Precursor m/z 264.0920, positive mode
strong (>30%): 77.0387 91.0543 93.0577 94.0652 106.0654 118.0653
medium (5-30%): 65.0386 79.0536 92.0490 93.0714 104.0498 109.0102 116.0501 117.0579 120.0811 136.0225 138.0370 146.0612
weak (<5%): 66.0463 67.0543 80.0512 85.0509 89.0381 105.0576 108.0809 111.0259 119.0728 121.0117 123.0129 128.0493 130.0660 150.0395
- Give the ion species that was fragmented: [M+H]+
- What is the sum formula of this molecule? C11H13N5OS
- What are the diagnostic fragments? 77.0387 = phenyl
- Ring/double-bond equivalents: 8
- Which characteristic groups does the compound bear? amide, thioether, benzene ring
- Proposed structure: c1ccc(NC(=O)CSc2nnnn2C)c(C)c1
- Which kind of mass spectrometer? Bruker timsTOF Pro 2
- Which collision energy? 60 eV
- CCS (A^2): 155.7
